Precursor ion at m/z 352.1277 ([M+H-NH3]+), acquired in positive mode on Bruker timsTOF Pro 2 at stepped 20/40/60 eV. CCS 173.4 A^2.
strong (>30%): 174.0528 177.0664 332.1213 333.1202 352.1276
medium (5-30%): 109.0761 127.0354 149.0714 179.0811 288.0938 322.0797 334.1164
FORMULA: C17H19F3N4O2
GROUPS: amide; primary amine; benzene ring; trifluoromethyl
SMILES: CCc1n[nH]c(=O)c(C(=O)Nc2cc(CN)cc(C(F)(F)F)c2)c1CC
